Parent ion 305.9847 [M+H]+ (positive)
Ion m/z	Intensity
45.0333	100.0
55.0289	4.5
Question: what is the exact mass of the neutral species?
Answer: 304.9774
Question: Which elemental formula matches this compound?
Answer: C7H8IN5O
Question: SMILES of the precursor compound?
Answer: COCn1ncnc1-n1cc(I)cn1
Question: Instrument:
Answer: Orbitrap ID-X
Question: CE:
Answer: 60% (normalized)
